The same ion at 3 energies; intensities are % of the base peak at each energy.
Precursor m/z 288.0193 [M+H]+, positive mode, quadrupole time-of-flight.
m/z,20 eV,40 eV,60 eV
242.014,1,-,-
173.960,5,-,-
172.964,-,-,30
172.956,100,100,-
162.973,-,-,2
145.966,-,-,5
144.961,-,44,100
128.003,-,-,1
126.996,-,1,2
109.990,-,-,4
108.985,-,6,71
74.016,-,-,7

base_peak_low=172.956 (C7H3Cl2O+); base_peak_high=144.961 (C6H3Cl2+)
Neutral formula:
C12H11Cl2NO3
Please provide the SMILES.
O=C(O)CN(C(=O)c1cc(Cl)ccc1Cl)C1CC1
